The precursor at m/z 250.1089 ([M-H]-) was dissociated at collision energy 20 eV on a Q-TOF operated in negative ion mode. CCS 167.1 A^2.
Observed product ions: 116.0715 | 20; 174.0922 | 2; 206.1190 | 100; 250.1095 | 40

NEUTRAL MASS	251.1158
PRECURSOR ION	C13H16NO4-
FRAGMENTS	206.1190 C12H16NO2-; 116.0715 C5H10NO2-
FORMULA	C13H17NO4
SMILES	COC(C)(C)C(=O)NCc1cccc(C(=O)O)c1
